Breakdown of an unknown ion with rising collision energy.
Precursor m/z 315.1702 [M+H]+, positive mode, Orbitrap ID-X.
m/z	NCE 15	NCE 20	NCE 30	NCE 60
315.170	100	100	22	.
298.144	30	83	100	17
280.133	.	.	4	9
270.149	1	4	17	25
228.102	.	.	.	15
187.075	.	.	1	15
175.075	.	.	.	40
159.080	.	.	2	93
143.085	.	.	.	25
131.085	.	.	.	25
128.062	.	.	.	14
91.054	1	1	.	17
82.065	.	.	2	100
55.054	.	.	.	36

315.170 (C18H23N2O3+) rules the low-energy spectrum, and 82.065 (C5H8N+) rules the high-energy one.
formula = C18H22N2O3
class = Phenylpropanoids and polyketides > Coumarins and derivatives
smiles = Cc1ccc2c(CN3CCC(C(N)=O)CC3)cc(=O)oc2c1C
